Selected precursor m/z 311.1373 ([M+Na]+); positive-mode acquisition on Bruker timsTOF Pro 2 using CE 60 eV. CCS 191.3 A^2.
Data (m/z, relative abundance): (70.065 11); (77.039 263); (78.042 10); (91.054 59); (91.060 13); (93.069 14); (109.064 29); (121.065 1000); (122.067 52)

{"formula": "C16H20N2O3", "smiles": "CCCOc1ccc(CNC(=O)c2cc(C)on2)c(C)c1"}
